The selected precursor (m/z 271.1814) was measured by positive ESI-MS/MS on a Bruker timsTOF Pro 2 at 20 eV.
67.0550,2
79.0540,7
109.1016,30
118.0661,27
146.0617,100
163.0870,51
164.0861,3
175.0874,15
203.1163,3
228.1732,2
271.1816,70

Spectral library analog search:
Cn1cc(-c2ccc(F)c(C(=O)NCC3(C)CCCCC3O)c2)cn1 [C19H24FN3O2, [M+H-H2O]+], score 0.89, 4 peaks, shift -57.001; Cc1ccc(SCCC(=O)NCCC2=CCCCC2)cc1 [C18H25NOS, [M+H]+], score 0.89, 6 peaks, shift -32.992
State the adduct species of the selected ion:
[M+H-H2O]+
Formula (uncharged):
C17H24N2O2
In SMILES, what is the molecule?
CC(C)C(O)C1(CNC(=O)c2cccnc2C2CC2)CC1
What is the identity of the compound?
2-cyclopropyl-N-{[1-(1-hydroxy-2-methylpropyl)cyclopropyl]methyl}pyridine-3-carboxamide
